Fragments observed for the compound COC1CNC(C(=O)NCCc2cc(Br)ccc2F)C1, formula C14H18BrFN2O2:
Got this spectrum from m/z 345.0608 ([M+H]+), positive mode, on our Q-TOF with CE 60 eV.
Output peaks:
    68.050|100 [C4H6N+]
    96.037|7 [C6H5F+]
    100.076|75 [C5H10NO+]
    101.040|5
    102.047|5
    121.045|6 [C8H6F+]
    122.054|46 [C8H7F+]
    200.972|13 [C8H7BrF+]
Collision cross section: 168.2
